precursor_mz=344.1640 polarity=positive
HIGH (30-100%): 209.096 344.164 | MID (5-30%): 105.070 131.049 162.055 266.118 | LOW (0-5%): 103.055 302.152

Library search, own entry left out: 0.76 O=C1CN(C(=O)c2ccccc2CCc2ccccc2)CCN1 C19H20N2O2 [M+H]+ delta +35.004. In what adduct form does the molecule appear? [M+H]+. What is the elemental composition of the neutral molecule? C23H21NO2. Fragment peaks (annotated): 266.118 C17H16NO2+, 209.096 C15H13O+, 162.055 C9H8NO2+, 131.049 C9H7O+, 105.070 C8H9+. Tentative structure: CC(=O)c1cccc(NC(=O)c2ccccc2CCc2ccccc2)c1. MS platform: Orbitrap ID-X. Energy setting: 20% (normalized).
